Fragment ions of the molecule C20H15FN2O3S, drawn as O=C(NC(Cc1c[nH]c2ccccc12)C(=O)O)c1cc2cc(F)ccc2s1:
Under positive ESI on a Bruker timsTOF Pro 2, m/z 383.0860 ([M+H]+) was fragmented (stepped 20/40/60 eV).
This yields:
HIGH, 30-100%: m/z 178.9967 [C9H4FOS+] / 337.0814 [C19H14FN2OS+]
MID, 5-30%: m/z 107.0297 / 130.0656 [C9H8N+] / 132.0812 [C9H10N+] / 151.0018 [C8H4FS+] / 159.0921 [C10H11N2+] / 188.0711 [C11H10NO2+]
LOW, 0-5%: m/z 118.0656 [C8H8N+] / 142.0657 / 146.0605 / 170.0605 [C11H8NO+] / 220.0234 [C11H7FNOS+] / 320.0553 [C19H11FNOS+]
CCS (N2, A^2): 183.7
